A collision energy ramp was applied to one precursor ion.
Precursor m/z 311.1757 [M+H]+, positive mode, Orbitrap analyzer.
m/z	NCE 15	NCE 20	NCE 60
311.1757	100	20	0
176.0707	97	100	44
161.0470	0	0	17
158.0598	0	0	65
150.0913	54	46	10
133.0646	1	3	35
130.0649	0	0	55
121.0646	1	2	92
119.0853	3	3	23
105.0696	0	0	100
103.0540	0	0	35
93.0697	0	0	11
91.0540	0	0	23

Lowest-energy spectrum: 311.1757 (C19H23N2O2+) on top. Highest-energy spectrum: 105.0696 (C8H9+) on top.
1. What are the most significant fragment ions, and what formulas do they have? 176.0707 C10H10NO2+, 161.0470 C9H7NO2+, 158.0598 C10H8NO+, 150.0913 C9H12NO+, 133.0646 C9H9O+, 130.0649 C9H8N+, 121.0646 C8H9O+, 119.0853 C9H11+
2. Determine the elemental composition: C19H22N2O2
3. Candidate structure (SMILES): N(CCc1cccc(C)c1)C(=O)N1CCc2ccc(O)cc2C1
